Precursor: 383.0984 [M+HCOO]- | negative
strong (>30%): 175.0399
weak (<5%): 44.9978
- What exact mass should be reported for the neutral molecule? 338.1002
- MolecularFormula: C16H18O8
- Identify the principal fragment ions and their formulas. 175.0399 C10H7O3-; 44.9978 CHO2-
- What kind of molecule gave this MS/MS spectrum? Coumarin glycosides
- Classify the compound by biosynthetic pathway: Shikimates and Phenylpropanoids > Coumarins > Simple coumarins
- Any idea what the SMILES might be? Cc1cccc2oc(=O)cc(OC3OC(CO)C(O)C(O)C3O)c12
- What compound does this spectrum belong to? Gerberinside
- Which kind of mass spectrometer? Orbitrap ID-X
- Collision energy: NCE 20%
